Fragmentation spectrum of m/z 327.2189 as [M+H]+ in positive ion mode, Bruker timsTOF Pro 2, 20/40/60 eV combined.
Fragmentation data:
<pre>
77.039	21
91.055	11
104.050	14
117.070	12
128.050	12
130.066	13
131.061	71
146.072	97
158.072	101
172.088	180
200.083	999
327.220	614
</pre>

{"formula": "C19H26N4O", "smiles": "CCC1CCCCCN1C(=O)CCc1nncn1-c1ccccc1"}
